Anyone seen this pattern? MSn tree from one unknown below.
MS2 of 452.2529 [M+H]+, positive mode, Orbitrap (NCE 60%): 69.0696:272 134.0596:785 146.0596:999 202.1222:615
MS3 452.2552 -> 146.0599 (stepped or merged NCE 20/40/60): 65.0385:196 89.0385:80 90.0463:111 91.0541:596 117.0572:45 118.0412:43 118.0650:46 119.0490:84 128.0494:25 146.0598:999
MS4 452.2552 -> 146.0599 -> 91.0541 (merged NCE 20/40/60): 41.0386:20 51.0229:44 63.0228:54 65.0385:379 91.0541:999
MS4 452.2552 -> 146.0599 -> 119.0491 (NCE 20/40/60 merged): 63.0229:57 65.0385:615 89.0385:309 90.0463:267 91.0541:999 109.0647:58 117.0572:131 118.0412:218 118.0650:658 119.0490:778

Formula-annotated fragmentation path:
C26H34N3O4+ -(C17H26N2O3)-> C9H8NO+ -(C2HNO)-> C7H7+
C26H34N3O4+ -(C17H26N2O3)-> C9H8NO+ -(CHN)-> C8H7O+
FORMULA: C26H33N3O4
SMILES: CCC(C)C(C(=O)Nc1cccc(OCCN2CCOCC2)c1)N1Cc2ccccc2C1=O
